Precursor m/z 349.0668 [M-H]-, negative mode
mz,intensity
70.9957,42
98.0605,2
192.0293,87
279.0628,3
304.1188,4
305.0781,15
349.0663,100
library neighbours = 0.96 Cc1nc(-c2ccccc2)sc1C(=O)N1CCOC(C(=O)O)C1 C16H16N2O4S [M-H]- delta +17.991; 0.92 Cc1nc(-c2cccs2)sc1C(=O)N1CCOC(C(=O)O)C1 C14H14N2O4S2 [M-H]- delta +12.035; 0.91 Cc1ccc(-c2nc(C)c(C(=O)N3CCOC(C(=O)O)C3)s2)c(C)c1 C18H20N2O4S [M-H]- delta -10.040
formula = C16H15FN2O4S
neutral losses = CO2 (carbon dioxide) to 305.0781
rdbe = 10
smiles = C1COC(C(=O)O)CN1C(=O)c1sc(-c2ccc(F)cc2)nc1C
name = 4-[2-(4-fluorophenyl)-4-methyl-1,3-thiazole-5-carbonyl]morpholine-2-carboxylic acid
instrument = Bruker timsTOF Pro 2
collision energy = stepped 20/40/60 eV
ccs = 187.8
